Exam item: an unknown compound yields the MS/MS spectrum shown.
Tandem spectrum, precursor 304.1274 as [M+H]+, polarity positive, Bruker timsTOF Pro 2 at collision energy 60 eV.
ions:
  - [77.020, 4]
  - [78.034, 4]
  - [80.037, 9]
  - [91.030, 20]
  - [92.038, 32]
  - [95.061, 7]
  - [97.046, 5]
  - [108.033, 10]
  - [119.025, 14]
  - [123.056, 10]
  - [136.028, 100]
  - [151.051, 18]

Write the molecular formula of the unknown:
C13H16F3N3O2
Output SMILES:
COc1ncccc1NC(=O)N1CCCC(C(F)(F)F)C1
So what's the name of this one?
N-(2-methoxypyridin-3-yl)-3-(trifluoromethyl)piperidine-1-carboxamide
